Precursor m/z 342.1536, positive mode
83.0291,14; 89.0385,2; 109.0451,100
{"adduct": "[M+H]+", "neutral_mass": "341.1461", "candidate_formulas": "C15H18F3N5O (-0.1 ppm), C17H24FNO3S (+0.7 ppm), C15H24ClN5S (+6.5 ppm), C13H24FNO8 (-6.7 ppm), C13H20FN7OS (+8.5 ppm); 44 CHNOPSFCl formulas within 10 ppm", "formula": "C17H24FNO3S", "precursor_ion": "C17H25FNO3S+", "fragments": "109.0451 C7H6F+", "diagnostic_ions": "109.0451 = fluorobenzyl", "smiles": "CC(C(=O)NCC1CCCCC1)S(=O)(=O)Cc1ccc(F)cc1", "instrument": "Bruker timsTOF Pro 2", "collision_energy": "60 eV", "ccs": "177.8"}
